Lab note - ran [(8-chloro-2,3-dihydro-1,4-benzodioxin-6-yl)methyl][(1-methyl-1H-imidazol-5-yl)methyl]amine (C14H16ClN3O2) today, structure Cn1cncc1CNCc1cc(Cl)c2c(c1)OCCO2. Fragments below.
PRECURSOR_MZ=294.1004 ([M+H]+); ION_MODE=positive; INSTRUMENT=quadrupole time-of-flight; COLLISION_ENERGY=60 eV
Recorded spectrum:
# mass height
83.061 100.0
157.006 32.1
183.021 19.4
91.055 11.8
111.000 8.9
165.010 7.3
155.026 7.0
75.024 5.2
138.995 4.8
95.061 2.4
